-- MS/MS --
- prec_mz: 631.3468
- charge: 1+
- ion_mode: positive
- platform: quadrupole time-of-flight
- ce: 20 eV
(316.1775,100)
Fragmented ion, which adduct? [2M+H]+
Give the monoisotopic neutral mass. 315.1695
Q: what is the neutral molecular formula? C16H21N5O2
